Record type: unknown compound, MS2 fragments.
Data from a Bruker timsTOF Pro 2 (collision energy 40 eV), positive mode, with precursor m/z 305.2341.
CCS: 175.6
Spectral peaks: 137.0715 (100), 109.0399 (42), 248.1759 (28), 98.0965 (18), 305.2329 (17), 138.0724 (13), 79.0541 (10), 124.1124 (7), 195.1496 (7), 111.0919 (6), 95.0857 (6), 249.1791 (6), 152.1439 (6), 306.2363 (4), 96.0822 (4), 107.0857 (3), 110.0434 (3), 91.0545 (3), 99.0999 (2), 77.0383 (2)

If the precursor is [M+H]+, then M = 305.2341 - 1.0073 = 304.2268 Da.
Considering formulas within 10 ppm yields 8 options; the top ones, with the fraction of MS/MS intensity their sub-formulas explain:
C17H28N4O +1.7 ppm, 88%
C14H29FN4O2 -2.1 ppm, 16%
C10H25FN10 +6.8 ppm, 21%
Note: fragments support C17H28N4O best. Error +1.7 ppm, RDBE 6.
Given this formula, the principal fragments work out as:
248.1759 C14H22N3O+, loss of C3H7N
195.1496 C11H19N2O+, loss of C6H10N2
137.0715 C7H9N2O+, loss of C10H20N2
124.1124 C8H14N+, loss of C9H15N3O
109.0399 C5H5N2O+, loss of C12H24N2
98.0965 C6H12N+, loss of C11H17N3O
79.0541 C6H7+, loss of C11H22N4O
Substructure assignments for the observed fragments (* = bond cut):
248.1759 *CCC(*)C1CCCN1C(=O)c1cc(C)nn1CC
195.1496 *C(=O)N1CCCC1C1CCCN1CC
137.0715 *C(=O)c1cc(C)nn1CC
124.1124 *CC(*)C1CCCN1CC
Confirmed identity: 1-ethyl-1'-(1-ethyl-3-methyl-1H-pyrazole-5-carbonyl)-2,2'-bipyrrolidine, C17H28N4O, CCN1CCCC1C1CCCN1C(=O)c1cc(C)nn1CC
